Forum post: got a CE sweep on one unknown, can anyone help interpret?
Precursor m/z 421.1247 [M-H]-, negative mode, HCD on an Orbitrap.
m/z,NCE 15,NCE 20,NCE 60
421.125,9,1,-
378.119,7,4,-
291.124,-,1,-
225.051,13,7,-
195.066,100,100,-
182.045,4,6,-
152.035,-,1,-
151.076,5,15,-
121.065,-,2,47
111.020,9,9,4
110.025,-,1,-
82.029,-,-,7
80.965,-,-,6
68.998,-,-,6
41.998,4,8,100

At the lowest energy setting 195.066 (C10H11O4-) is the base peak; at the highest, 41.998 (CNO-) is.
fragments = 225.051 C9H9N2O5-; 195.066 C10H11O4-; 151.076 C9H11O2-; 121.065 C8H9O-; 41.998 CNO-
formula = C19H22N2O9
class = Pyrimidine nucleosides
smiles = COc1cc(C)c(C(=O)OC2C(CO)OC(n3ccc(=O)[nH]c3=O)C2O)c(OC)c1
name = kipukasin D
